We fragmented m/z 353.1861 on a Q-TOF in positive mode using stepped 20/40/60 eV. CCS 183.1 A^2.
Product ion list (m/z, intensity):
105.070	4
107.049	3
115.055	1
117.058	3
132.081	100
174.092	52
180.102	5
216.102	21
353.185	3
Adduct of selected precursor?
[M+H]+
Monoisotopic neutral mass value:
352.1787
Which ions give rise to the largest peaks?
216.102 C13H14NO2+; 174.092 C11H12NO+; 132.081 C9H10N+
Proposed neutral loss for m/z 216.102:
C8H11NO
Q: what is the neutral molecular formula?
C21H24N2O3
Sum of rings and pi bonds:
11
Which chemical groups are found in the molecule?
amide; phenol; benzene ring
SMILES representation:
CC(=O)N1CCc2ccccc2C1CC(=O)N(C)Cc1cccc(O)c1
Library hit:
2-(2-acetyl-1,2,3,4-tetrahydroisoquinolin-1-yl)-N-[(3-hydroxyphenyl)methyl]-N-methylacetamide
